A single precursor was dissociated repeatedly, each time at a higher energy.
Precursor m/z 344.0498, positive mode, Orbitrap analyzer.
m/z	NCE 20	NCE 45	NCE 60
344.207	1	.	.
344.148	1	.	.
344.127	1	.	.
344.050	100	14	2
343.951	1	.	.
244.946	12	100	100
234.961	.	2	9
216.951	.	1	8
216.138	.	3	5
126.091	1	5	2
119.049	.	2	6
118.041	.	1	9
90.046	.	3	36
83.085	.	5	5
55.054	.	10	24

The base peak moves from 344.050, C14H19INO+, at the lowest energy to 244.946, C8H6IO+, at the highest.
Adduct	[M+H]+
Fragments	244.946 C8H6IO+, 90.046 C7H6+, 55.054 C4H7+
Formula	C14H18INO
Smiles	Cc1ccc(C(=O)N2CCC(C)CC2)cc1I
